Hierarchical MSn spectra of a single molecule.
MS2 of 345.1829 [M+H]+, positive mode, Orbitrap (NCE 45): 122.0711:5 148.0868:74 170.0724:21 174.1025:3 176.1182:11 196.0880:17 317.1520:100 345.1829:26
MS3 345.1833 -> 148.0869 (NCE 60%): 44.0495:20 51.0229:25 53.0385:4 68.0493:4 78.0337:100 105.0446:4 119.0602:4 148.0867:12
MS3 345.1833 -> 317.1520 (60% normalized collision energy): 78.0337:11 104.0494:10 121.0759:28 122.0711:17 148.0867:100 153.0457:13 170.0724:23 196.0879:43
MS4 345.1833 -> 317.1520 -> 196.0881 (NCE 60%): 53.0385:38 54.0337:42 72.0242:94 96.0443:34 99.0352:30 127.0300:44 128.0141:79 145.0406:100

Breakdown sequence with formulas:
C17H22FN6O+ -(C9H12FN3O)-> C8H10N3+
C17H22FN6O+ -(C2H4)-> C15H18FN6O+ -(C6H7N3)-> C9H11FN3O+
- Molecular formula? C17H21FN6O
- Annotated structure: Cc1nc(N2CCN(c3cc(C4CCC4)ncn3)CC2)[nH]c(=O)c1F
